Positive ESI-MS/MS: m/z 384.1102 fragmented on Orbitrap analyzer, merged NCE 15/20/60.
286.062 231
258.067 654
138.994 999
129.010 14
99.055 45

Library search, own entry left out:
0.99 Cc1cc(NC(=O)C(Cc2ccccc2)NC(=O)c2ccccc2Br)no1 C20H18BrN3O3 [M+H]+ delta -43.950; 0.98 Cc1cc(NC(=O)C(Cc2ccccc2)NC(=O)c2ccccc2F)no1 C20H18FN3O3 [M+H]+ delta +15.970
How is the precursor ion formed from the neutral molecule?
[M+H]+
Elemental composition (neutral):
C20H18ClN3O3
How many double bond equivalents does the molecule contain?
13
Identify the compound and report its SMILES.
Cc1cc(NC(=O)C(Cc2ccccc2)NC(=O)c2ccccc2Cl)no1
